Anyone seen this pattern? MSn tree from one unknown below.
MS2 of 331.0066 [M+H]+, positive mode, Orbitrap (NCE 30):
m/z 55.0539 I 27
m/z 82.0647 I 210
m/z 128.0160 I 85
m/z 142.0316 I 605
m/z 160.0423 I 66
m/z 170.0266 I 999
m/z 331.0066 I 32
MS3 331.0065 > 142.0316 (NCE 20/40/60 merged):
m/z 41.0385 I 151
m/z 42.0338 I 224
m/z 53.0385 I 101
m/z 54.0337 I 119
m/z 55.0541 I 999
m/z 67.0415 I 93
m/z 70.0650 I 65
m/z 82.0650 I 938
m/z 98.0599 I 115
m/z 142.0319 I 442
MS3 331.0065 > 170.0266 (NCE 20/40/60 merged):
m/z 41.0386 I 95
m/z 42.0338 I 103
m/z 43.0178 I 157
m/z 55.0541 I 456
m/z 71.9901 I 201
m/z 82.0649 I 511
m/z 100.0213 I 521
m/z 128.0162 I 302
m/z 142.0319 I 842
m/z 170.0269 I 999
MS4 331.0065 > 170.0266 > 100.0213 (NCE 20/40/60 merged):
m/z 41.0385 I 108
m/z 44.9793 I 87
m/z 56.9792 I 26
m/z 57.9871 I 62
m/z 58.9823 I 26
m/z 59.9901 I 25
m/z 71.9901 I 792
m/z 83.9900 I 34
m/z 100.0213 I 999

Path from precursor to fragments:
C13H13Cl2N2O2S+ -(C7H5Cl2NO)-> C6H8NOS+
C13H13Cl2N2O2S+ -(C6H5Cl2N)-> C7H8NO2S+ -(C3H2O2)-> C4H6NS+
Formula: C13H12Cl2N2O2S
Name: N-(2,4-dichlorophenyl)-2-[(4,5-dimethyl-1,3-oxazol-2-yl)sulfanyl]acetamide
Smiles: Cc1nc(SCC(=O)Nc2ccc(Cl)cc2Cl)oc1C
